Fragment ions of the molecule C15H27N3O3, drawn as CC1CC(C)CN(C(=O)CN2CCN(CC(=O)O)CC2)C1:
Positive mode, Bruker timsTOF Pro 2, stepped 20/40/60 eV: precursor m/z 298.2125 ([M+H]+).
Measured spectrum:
x=83.0616 y=0.05 / x=97.0769 y=0.05 / x=98.0848 y=0.55 / x=113.1081 y=0.03 /
x=114.0557 y=0.03 / x=142.0739 y=0.03 / x=157.0980 y=0.74 / x=298.2128 y=1.00
Ion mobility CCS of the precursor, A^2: 177.1
